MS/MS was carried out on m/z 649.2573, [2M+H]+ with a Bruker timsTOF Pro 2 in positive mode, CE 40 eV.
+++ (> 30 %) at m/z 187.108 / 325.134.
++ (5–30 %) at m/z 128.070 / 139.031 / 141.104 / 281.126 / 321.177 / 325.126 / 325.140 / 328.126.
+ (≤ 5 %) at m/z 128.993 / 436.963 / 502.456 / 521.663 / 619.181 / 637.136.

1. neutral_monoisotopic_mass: 324.1241
2. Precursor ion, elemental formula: C32H43Cl2N4O6+
3. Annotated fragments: 187.108 C8H15N2O3+, 141.104 C7H13N2O+, 139.031 C8H8Cl+, 128.070 C6H10NO2+
4. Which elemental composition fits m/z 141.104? C7H13N2O+
5. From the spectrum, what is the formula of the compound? C16H21ClN2O3
6. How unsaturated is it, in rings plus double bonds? 7
7. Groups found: carboxylic acid, amide, tertiary amine, benzene ring, pyrrolidine, aryl chloride
8. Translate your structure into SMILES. CC(c1ccc(Cl)cc1)N(C)C(=O)CN1CCCC1C(=O)O
